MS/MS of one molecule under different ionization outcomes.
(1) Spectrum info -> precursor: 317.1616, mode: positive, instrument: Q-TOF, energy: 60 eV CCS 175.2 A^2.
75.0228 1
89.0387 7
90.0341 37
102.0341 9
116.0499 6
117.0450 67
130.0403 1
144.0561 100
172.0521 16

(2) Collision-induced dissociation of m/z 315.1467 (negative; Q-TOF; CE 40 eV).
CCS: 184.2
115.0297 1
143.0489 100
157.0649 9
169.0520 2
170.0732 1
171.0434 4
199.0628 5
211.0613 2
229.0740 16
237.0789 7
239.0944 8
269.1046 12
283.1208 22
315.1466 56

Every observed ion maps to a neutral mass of 316.1543 from 317.1616 as [M+H]+, 316.1540 from 315.1467 as [M-H]-.
{"formula": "C16H20N4O3", "fragments": "from the [M-H]- precursor, 283.1208 C15H15N4O2-, 269.1046 C14H13N4O2-, 239.0944 C13H11N4O-, 237.0789 C13H9N4O-, 229.0740 C11H9N4O2-", "smiles": "COCC1CC(OC)CN1C(=O)c1ccc(-c2ncn[nH]2)cc1", "name": "5-{4-[(2S,4R)-4-methoxy-2-(methoxymethyl)pyrrolidine-1-carbonyl]phenyl}-1H-1,2,4-triazole"}
